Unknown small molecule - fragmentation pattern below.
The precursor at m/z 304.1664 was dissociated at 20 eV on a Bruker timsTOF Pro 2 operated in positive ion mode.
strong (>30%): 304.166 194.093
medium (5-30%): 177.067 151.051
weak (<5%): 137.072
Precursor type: [M+H]+
Proposed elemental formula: C16H21N3O3
Groups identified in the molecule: amide; pyrrolidine
Structure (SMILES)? CC1(CCC(=O)N2CC3CC2C3c2ocnc2C(N)=O)CC1
